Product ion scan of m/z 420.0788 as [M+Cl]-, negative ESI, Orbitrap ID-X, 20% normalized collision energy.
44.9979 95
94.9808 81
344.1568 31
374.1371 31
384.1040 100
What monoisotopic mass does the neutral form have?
385.1096
Anyone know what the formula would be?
C19H19N3O4S
Assign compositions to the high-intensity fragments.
384.1040 C19H18N3O4S-
Structural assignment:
CN(C)S(=O)(=O)c1ccc(C(=O)NCc2ccnc(-c3ccco3)c2)cc1
